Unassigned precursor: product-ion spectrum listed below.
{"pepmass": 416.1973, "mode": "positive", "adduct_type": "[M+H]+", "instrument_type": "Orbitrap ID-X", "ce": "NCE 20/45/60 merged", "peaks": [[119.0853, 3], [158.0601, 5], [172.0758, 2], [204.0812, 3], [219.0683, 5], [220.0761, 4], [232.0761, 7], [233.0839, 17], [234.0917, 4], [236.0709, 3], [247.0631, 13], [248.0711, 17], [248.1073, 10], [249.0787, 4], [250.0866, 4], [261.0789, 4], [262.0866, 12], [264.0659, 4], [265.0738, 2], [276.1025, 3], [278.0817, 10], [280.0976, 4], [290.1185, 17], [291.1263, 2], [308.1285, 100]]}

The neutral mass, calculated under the [M+H]+ assumption, is 416.1973 - 1.0073 = 415.1900 Da.
53 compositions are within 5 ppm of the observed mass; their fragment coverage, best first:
C25H25N3O3 +1.0 ppm, 100%
C15H23F2N9O3 +2.0 ppm, 89%
C20H26ClN7O +3.1 ppm, 88%
Top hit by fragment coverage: C25H25N3O3 [+1.0 ppm, RDBE 15]
Subformula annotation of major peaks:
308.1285 C19H18NO3+, loss of C6H8N2
290.1185 C19H16NO2+, loss of C6H10N2O
262.0866 C17H12NO2+, loss of C8H14N2O
248.0711 C16H10NO2+, loss of C9H16N2O
233.0839 C16H11NO+, loss of C9H15N2O2
Cleaved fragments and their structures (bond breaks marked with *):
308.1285 *C(c1ccc(OC)c(OCC)c1)c1ccc2cccnc2c1O
290.1185 *c1c(C(*)c2ccc(OC)c(OCC)c2)ccc2cccnc12
262.0866 *c1cc(C(*)c2ccc3cccnc3c2O)ccc1OC
With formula C25H25N3O3, the structure that explains the spectrum is CCOc1cc(C(Nc2cc(C)ccn2)c2ccc3cccnc3c2O)ccc1OC.
